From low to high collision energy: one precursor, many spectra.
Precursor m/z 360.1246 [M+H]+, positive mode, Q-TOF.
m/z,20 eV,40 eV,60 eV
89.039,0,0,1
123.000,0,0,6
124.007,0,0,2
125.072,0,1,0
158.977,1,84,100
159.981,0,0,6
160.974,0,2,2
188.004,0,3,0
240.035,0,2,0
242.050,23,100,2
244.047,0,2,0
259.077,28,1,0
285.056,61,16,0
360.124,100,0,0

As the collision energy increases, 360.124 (C16H24Cl2N3O2+) gives way to 158.977 (C7H5Cl2+) as the dominant ion.
fragments	285.056 C13H15Cl2N2O+; 259.077 C12H17Cl2N2+; 242.050 C12H14Cl2N+; 158.977 C7H5Cl2+
formula	C16H23Cl2N3O2
smiles	c1c(Cl)cc(CN2CCC(NC(=O)NC(C)CO)CC2)cc1Cl
